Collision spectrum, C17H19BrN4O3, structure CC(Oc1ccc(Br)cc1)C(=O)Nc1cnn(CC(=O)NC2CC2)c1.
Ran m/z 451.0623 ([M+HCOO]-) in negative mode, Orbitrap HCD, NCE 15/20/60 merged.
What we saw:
strong (30-100%): 78.9183 [Br-],170.9445 [C6H4BrO-],333.0351 [C14H14BrN4O-],405.0565 [C17H18BrN4O3-]
medium (5-30%): 234.9744
weak (0-5%): 143.0609,222.9871
